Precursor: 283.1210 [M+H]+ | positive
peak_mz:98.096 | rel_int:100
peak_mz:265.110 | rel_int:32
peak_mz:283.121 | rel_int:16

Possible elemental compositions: C14H19ClN2O2 (+0.8 ppm), C10H20FN2O4P (-2.7 ppm), C10H17F3N4S (+4.0 ppm); 13 CHNOPSFCl formulas within 5 ppm. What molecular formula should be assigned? C14H19ClN2O2. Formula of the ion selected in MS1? C14H20ClN2O2+. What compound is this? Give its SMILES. CCC1(O)CCN(C(=O)NCc2cccc(Cl)c2)C1. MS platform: Orbitrap ID-X. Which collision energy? 15% (normalized).
